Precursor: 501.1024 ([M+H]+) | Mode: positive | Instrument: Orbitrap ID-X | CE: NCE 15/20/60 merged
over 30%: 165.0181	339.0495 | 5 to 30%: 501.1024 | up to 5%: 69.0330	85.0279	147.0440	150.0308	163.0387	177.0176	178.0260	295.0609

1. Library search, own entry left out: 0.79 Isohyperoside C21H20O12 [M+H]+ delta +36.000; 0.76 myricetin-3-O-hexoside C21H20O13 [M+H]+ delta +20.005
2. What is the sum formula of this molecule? C24H20O12
3. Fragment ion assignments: 339.0495 C18H11O7+; 165.0181 C8H5O4+; 85.0279 C4H5O2+
4. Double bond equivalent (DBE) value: 15
5. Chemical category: Coumarins and derivatives
6. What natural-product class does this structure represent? Shikimates and Phenylpropanoids / Coumarins
7. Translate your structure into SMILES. O=c1ccc2ccc(Oc3cc4cc(O)c(OC5OC(CO)C(O)C(O)C5O)cc4oc3=O)cc2o1
8. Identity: demethyldaphnoretin-7-O-glucoside
